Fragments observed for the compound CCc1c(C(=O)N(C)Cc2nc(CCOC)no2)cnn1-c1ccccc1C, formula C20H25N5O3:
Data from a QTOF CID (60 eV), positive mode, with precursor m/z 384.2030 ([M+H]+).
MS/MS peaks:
>30%: 170.0839,198.0791,213.1025
5-30%: 91.0547,130.0654,143.0710,146.0966,159.0646,169.0770,197.0713
Ion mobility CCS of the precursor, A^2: 182.9
